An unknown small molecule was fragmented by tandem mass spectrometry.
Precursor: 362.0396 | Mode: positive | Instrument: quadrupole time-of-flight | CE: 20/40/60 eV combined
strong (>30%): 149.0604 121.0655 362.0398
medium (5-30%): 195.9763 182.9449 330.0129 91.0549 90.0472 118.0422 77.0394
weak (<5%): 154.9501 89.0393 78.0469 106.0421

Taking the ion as [M+H]+, the neutral mass is 362.0396 - 1.0073 = 361.0323 Da.
Allowing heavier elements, C17H16BrNO3 fits at +2.7 ppm (RDBE 10).
Top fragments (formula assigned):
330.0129 C16H13BrNO2+, loss of methanol (CH4O)
195.9763 C8H7BrN+, loss of C9H10O3
182.9449 C7H4BrO+, loss of C10H13NO2
149.0604 C9H9O2+, loss of C8H8BrNO
121.0655 C8H9O+, loss of C9H8BrNO2
118.0422 C8H6O+, loss of C9H11BrNO2
91.0549 C7H7+, loss of C10H10BrNO3; benzyl/tropylium
90.0472 C7H6+, loss of C10H11BrNO3
77.0394 C6H5+, loss of C11H12BrNO3; phenyl
The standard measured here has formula C17H16BrNO3 and structure COC(=O)c1ccc(CN(C)C(=O)c2ccccc2Br)cc1.
